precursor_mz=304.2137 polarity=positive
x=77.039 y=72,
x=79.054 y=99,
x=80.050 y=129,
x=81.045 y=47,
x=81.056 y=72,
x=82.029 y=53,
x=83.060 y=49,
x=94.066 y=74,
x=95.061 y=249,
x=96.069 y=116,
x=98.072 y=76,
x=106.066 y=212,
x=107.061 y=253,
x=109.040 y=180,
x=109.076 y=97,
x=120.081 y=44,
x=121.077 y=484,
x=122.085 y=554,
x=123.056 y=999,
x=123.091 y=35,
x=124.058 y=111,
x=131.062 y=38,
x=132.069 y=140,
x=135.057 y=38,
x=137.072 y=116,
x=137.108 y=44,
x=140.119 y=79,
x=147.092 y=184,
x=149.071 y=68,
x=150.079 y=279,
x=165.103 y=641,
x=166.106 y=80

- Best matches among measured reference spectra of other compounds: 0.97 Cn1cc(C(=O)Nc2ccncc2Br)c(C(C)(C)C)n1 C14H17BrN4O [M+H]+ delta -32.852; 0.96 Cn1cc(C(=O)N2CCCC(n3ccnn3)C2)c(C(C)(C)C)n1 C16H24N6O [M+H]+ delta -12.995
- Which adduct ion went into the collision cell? [M+H]+
- What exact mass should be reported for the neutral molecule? 303.2059
- Determine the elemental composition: C16H25N5O
- MS2 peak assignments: 165.103 C9H13N2O+; 147.092 C9H11N2+; 123.056 C6H7N2O+; 122.085 C7H10N2+; 121.077 C7H9N2+; 107.061 C6H7N2+; 106.066 C7H8N+; 95.061 C5H7N2+
- Functional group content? amide; pyrazole
- Give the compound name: 3-tert-butyl-1-methyl-N-(1-methyl-3-propyl-1H-pyrazol-5-yl)-1H-pyrazole-4-carboxamide
- Top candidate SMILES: c1c(C(=O)Nc2cc(CCC)nn2C)c(C(C)(C)C)nn1C
- MS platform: Bruker timsTOF Pro 2
- Collision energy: 60 eV
- CCS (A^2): 184.4
